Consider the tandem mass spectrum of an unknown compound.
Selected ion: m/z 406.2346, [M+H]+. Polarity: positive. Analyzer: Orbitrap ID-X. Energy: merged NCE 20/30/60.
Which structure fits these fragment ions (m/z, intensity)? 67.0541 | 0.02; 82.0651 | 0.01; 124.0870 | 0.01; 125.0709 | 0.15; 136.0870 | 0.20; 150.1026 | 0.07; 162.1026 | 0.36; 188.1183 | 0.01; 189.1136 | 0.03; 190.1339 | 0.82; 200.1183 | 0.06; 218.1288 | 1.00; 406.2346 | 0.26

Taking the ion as [M+H]+, the neutral mass is 406.2346 - 1.0073 = 405.2273 Da.
Mass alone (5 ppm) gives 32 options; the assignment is C22H27N7O, error -1.0 ppm, RDBE 13.
Main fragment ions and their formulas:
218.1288 C12H16N3O+, loss of C10H12N4
200.1183 C12H14N3+, loss of C10H14N4O
190.1339 C11H16N3+, loss of C11H12N4O
162.1026 C9H12N3+, loss of C13H16N4O
150.1026 C8H12N3+, loss of C14H16N4O
136.0870 C7H10N3+, loss of C15H18N4O
125.0709 C6H9N2O+, loss of C16H19N5
Spectrum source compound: Cc1cc(C)nc(N2CCCC(C(=O)Nc3n[nH]c(CCc4ccccc4)n3)C2)n1, C22H27N7O.
